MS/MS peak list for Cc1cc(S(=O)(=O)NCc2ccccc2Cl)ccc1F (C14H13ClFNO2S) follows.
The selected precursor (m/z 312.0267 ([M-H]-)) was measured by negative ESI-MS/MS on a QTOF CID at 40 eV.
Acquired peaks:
mz: 63.962 | i: 2; mz: 64.970 | i: 4; mz: 109.045 | i: 100; mz: 125.039 | i: 7; mz: 173.007 | i: 83; mz: 312.027 | i: 15
CCS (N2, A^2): 169.3
